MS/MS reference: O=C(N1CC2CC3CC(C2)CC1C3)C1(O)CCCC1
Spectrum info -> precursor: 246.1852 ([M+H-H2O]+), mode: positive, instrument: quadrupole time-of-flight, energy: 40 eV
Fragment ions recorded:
dominant: m/z 246.186 [C16H24NO+], 150.128 [C10H16N+]
intermediate: m/z 135.118 [C10H15+], 69.070 [C5H9+], 93.070 [C7H9+], 91.055
minor: m/z 77.038 [C6H5+], 67.055 [C5H7+], 95.048 [C6H7O+], 94.065 [C6H8N+], 107.086 [C8H11+]
CCS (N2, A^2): 155.7
